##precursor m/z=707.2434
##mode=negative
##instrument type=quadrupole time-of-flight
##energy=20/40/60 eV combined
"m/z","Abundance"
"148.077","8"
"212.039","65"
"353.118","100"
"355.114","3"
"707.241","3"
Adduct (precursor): [2M-H]-
What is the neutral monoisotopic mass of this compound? 354.1249
Which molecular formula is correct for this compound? C16H22N2O5S
Determine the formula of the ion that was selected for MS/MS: C32H43N4O10S2-
Proposed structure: CCC1(C(=O)O)CCCN1S(=O)(=O)c1ccc(C)c(NC(C)=O)c1
